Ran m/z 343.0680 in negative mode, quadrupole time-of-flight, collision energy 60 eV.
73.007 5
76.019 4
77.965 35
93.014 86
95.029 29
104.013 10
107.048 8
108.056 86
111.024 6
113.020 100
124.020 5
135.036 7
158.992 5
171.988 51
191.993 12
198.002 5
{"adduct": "[M-H]-", "formula": "C13H14F2N4O3S", "groups": "sulfonamide; benzene ring; aryl fluoride", "smiles": "O=S(=O)(NCC1CCC(c2ncn[nH]2)O1)c1ccc(F)cc1F"}
